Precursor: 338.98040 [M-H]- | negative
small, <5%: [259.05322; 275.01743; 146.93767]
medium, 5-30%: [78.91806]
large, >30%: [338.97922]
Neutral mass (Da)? 339.9881. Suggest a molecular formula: C13H13BrN2O2S. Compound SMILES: Cc1cc(Br)c(S(=O)(=O)Nc2ccncc2)cc1C. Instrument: Orbitrap ID-X. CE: NCE 20%.
